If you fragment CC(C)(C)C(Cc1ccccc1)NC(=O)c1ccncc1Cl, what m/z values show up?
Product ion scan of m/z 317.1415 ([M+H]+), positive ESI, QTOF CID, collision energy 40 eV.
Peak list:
mz = np.array([78.0342,86.0967,91.0545,105.0703,113.0030,114.0109,139.9903,140.9976,157.0168])
intensity = np.array([17,24,29,34,82,85,16,23,100])
label = ["C5H4N+","C5H12N+","C7H7+","C8H9+","","C5H5ClN+","C6H3ClNO+","C6H4ClNO+","C6H6ClN2O+"]
